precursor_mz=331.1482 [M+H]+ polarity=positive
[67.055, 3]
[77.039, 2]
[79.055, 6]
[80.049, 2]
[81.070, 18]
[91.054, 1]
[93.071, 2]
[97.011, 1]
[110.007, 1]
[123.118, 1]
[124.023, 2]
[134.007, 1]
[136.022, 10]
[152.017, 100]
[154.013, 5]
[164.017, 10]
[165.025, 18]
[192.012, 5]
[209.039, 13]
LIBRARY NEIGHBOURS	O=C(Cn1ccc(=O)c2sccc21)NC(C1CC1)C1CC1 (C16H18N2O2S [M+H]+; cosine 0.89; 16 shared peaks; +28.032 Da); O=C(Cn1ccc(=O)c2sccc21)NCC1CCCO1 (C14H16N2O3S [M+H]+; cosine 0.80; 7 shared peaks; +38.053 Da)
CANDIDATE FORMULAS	C18H19F5 (+0.7 ppm), C13H17F3N6O (-2.0 ppm), C18H22N2O2S (+2.2 ppm), C11H23FN2O8 (-8.8 ppm); 59 CHNOPSFCl formulas within 10 ppm
FORMULA	C18H22N2O2S
RDBE	9
SMILES	CC(NC(=O)Cn1ccc(=O)c2sccc21)C1CC2CCC1C2
INSTRUMENT	Bruker timsTOF Pro 2
COLLISION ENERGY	60 eV
CCS	183.5
